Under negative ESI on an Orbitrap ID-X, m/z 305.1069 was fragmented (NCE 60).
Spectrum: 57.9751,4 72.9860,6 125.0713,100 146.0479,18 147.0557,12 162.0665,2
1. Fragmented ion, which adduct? [M-H]-
2. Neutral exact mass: 306.1150
3. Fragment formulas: 147.0557 C8H7N2O-; 146.0479 C8H6N2O-; 72.9860 CHN2S-; 57.9751 CNS-
4. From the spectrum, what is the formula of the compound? C14H18N4O2S
5. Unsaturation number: 8
6. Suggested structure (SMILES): Cc1cc(C)n(NC(=S)NC(=O)CC(C)C)c(=O)c1C#N
7. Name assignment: N-(3-cyano-4,6-dimethyl-2-oxo-1(2H)-pyridinyl)-N'-(3-methylbutanoyl)thiourea
